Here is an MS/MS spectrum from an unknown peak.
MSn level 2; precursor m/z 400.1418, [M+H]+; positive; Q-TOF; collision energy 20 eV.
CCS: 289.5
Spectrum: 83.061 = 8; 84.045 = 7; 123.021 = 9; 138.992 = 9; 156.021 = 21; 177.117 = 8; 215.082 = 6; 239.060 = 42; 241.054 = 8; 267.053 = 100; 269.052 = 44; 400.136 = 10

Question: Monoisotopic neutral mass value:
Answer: 399.1350
Question: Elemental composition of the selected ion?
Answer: C21H23ClN3O3+
Question: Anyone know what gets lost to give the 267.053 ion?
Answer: C9H11N
Question: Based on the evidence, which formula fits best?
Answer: C21H22ClN3O3
Question: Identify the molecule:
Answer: 2-[(4-chlorophenyl)formamido]-N-(2,3-dihydro-1H-inden-5-yl)pentanediamide
Question: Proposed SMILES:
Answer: c1(Cl)ccc(C(=O)NC(CCC(N)=O)C(=O)Nc2ccc3c(c2)CCC3)cc1
